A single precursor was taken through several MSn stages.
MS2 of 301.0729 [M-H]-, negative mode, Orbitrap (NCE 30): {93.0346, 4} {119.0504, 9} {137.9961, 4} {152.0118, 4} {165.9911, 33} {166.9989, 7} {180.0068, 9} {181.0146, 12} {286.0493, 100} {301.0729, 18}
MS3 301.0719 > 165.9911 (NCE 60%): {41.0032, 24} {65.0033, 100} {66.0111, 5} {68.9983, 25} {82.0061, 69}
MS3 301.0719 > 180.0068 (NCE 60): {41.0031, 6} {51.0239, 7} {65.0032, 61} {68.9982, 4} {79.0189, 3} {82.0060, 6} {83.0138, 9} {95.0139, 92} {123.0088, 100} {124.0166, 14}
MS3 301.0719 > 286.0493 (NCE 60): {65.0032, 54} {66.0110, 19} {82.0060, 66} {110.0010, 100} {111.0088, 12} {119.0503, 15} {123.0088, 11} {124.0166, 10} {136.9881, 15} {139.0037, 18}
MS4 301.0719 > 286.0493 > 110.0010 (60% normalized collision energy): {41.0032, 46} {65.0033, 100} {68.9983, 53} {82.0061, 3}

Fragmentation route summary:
C16H13O6- -(C9H11O)-> C7H2O5-
C16H13O6- -(C8H9O)-> C8H4O5-
C16H13O6- -(CH3)-> C15H10O6- -(C10H8O3)-> C5H2O3-
formula	C16H14O6
smiles	Oc1ccc(C2CC(=O)c3c(cc(O)c(OC)c3O)O2)cc1
name	6-Methoxynaringenin
